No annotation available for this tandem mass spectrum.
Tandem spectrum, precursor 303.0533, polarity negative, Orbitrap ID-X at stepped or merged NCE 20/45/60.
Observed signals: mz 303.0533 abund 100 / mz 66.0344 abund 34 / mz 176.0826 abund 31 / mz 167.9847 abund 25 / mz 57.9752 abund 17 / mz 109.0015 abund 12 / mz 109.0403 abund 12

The [M-H]- assignment implies a neutral mass of 303.0533 + 1.0073 = 304.0606 Da.
Neutral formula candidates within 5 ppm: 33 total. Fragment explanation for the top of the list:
C11H11F3N4OS 0.0 ppm, 100%
C10H14Cl2N6O -0.1 ppm, 78%
C9H14ClN6O2P +0.5 ppm, 78%
The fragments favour C11H11F3N4OS (0.0 ppm; RDBE 7).
Working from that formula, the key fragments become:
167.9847 C3HF3N3S-, loss of C8H9NO
66.0344 C4H4N-, loss of C7H6F3N3OS
Proposed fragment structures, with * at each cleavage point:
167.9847 *Nc1nnc(C(F)(F)F)s1
66.0344 *n1cccc1
Here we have 4-(1H-pyrrol-1-yl)-N-[5-(trifluoromethyl)-1,3,4-thiadiazol-2-yl]butanamide, C11H11F3N4OS, whose SMILES is O=C(CCCn1cccc1)Nc1nnc(C(F)(F)F)s1.
A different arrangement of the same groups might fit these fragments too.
